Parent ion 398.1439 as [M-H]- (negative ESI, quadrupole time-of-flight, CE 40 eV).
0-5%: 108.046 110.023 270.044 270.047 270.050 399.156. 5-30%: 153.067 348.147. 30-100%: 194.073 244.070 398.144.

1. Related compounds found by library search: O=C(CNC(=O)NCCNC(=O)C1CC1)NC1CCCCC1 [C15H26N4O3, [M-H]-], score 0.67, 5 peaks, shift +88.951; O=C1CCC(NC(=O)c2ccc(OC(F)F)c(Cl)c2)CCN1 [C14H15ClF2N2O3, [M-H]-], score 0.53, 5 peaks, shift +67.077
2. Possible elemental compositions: C20H19F2N5O2 (+1.2 ppm), C20H27F2NOS2 (+2.4 ppm), C18H29Cl2F2NO2 (-7.9 ppm), C14H26FN3O7S (+9.1 ppm); 113 CHNOPSFCl formulas within 10 ppm
3. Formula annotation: C20H19F2N5O2
4. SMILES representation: O=C1CC(CNC(=O)c2cnn3c(C(F)F)cc(-c4ccccc4)nc23)CCN1
